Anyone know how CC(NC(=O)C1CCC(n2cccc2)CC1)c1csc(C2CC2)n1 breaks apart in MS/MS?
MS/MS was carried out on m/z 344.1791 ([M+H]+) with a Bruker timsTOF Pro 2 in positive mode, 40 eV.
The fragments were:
81.0700	27	C6H9+
85.0108	92
124.0219	28	C6H6NS+
152.0537	999	C8H10NS+
154.0496	50
176.1080	65	C11H14NO+
CCS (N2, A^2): 184.1
